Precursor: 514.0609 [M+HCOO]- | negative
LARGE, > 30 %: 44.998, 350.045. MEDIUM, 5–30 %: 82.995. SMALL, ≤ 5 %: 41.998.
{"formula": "C21H18F3NO4S2", "smiles": "O=C(c1cccs1)N(Cc1ccc(-c2cccc(C(F)(F)F)c2)o1)C1CCS(=O)(=O)C1", "instrument": "Orbitrap ID-X", "collision_energy": "NCE 15/20/60 merged"}
